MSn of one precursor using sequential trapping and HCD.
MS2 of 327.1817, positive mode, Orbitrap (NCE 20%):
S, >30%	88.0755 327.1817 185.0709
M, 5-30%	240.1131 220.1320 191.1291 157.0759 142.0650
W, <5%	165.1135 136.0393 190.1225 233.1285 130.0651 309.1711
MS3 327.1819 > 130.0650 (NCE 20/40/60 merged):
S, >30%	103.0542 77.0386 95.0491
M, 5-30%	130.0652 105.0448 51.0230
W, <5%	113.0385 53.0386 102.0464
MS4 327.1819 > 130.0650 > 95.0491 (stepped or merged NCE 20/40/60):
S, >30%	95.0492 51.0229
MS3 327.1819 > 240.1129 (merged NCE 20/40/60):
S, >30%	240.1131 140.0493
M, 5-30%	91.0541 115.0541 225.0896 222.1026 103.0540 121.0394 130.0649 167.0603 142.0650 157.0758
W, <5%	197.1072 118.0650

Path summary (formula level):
C18H23N4O2+ -(C9H15N3O2)-> C9H8N+
C18H23N4O2+ -(C4H9NO)-> C14H14N3O+
What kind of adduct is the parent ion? [M+H]+. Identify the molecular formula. C18H22N4O2. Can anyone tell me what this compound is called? 2-ethyl-5-{[2-(morpholin-4-yl)-2-phenylethyl]amino}-1,3-oxazole-4-carbonitrile. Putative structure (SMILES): CCc1nc(C#N)c(NCC(c2ccccc2)N2CCOCC2)o1.
